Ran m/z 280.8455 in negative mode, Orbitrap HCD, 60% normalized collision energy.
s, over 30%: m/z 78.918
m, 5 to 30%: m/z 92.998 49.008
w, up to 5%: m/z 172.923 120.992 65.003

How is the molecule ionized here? [M-H]-. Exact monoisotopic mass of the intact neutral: 281.8527. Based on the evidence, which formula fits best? C6H4Br2O3. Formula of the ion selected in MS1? C6H3Br2O3-. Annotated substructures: phenol, benzene ring, aryl bromide. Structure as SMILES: Oc1cc(O)c(Br)c(O)c1Br. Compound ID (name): 2,4-dibromobenzene-1,3,5-triol.
